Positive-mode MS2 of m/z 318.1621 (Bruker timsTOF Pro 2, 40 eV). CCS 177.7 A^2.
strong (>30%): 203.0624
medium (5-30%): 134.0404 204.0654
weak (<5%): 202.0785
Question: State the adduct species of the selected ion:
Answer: [M+H]+
Question: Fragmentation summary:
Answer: 203.0624 C11H8FN2O+
Question: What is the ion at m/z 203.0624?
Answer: C11H8FN2O+
Question: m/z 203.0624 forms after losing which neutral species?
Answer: C6H13NO
Question: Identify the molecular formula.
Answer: C17H20FN3O2
Question: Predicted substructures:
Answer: amide; methoxy; benzene ring; pyrazole; aryl fluoride
Question: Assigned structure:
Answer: COC1CCCC1NC(=O)c1cc(-c2ccc(F)cc2)n(C)n1
